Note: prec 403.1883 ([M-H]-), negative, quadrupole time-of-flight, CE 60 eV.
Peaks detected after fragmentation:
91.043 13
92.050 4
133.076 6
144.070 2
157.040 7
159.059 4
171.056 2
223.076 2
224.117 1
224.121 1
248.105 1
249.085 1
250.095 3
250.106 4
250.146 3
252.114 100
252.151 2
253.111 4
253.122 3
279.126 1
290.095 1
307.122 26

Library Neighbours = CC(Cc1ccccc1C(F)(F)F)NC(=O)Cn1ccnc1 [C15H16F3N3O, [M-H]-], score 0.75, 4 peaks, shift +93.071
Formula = C22H24N6O2
Fragments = 307.122 C17H15N4O2-; 253.111 C14H13N4O-; 252.114 C15H14N3O-; 157.040 C9H5N2O-; 133.076 C8H9N2-; 92.050 C6H6N-; 91.043 C6H5N-
Smiles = Cc1ccc(NC(=O)c2ccc(NCc3nccn3C)cc2)cc1N1CCNC1=O
